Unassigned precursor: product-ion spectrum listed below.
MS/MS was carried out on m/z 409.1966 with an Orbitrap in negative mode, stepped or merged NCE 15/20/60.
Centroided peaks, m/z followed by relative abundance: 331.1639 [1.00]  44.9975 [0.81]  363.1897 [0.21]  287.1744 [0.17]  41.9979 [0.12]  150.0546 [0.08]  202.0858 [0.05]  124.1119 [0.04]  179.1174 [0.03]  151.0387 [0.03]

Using [M+HCOO]-, the arithmetic 409.1966 - 44.9982 gives 364.1984 Da for M.
Candidates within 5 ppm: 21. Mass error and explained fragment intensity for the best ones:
C13H29N6O4P -1.1 ppm, 98%
C14H29ClN6O3 -1.6 ppm, 94%
C19H28N2O5 -3.9 ppm, 100%
C15H24F4N6 -4.0 ppm, 97%
best_formula=C19H28N2O5 ppm_error=-3.9 rdbe=7
Going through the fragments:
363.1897 C19H27N2O5-, loss of formic acid from the adduct (CH2O2)
287.1744 C17H23N2O2-, loss of C3H6O5
150.0546 C8H8NO2-, loss of C12H21NO5
44.9975 CHO2-, loss of C19H28N2O5
41.9979 CNO-, loss of C19H29NO6; cyanate
Output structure C(=O)(OC)C(CC(C)C)NC(=O)CCCNC(=O)c1ccc(OC)cc1, formula C19H28N2O5.
